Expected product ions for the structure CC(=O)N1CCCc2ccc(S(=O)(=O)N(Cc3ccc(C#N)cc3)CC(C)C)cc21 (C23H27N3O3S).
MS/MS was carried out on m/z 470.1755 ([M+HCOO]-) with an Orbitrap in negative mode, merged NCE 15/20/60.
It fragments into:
strong (>30%): 44.998 238.054
medium (5-30%): 174.092
weak (<5%): 424.172
